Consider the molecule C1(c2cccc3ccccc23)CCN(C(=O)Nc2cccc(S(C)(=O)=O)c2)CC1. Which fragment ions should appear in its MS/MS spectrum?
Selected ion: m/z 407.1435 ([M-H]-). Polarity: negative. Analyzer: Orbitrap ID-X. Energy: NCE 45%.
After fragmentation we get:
**s (over 30%)** 196.0068 [C8H6NO3S-] 132.0450 [C8H6NO-]
**m (5 to 30%)** 180.9833 [C7H3NO3S-] 170.0276 [C7H8NO2S-] 133.0165 407.1435 [C23H23N2O3S-] 117.0216 [C7H3NO-] 63.9620 [O2S-] 41.9981 [CNO-] 78.9855 [CH3O2S-]
**w (up to 5%)** 328.1584 [C22H20N2O-] 360.1465
